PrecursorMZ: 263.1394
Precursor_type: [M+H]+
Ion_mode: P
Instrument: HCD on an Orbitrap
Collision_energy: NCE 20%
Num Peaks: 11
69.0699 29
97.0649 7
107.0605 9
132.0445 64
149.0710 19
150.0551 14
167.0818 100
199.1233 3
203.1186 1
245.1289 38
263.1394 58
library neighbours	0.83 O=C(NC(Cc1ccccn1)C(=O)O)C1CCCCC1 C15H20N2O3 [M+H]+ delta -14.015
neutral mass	262.1317
formula	C14H18N2O3
precursor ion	C14H19N2O3+
neutral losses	H2O (water) to 245.1289
smiles	O=C(O)CC(NC(=O)C1CCCC1)c1ccccn1
